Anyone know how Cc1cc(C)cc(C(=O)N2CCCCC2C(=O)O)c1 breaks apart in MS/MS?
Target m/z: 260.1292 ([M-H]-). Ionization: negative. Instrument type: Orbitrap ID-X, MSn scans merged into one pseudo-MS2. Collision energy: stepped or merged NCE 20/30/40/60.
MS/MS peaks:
S (> 30 %): [260.129 [C15H18NO3-] 212.108 [C14H14NO-] 214.123 [C14H16NO-]]
M (5–30 %): [216.102 [C13H14NO2-] 110.061 [C6H8NO-] 198.092 [C13H12NO-] 105.071 [C8H9-] 41.998 [CNO-] 216.139 [C14H18NO-] 228.102 [C14H14NO2-]]
W (≤ 5 %): [210.092 [C14H12NO-] 172.076 [C11H10NO-] 82.066 [C5H8N-] 108.045 [C6H6NO-] 186.128 [C13H16N-]]
